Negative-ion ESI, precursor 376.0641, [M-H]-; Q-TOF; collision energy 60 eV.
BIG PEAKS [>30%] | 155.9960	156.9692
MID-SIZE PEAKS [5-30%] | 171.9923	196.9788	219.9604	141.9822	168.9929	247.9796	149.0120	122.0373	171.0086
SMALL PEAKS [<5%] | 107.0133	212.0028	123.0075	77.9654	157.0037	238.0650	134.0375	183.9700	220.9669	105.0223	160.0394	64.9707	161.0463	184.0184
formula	C15H20ClNO6S
smiles	c1c(OC)c(OC)cc(Cl)c1S(=O)(=O)N1CCCCC1CC(=O)O
name	2-[1-(2-chloro-4,5-dimethoxybenzenesulfonyl)piperidin-2-yl]acetic acid
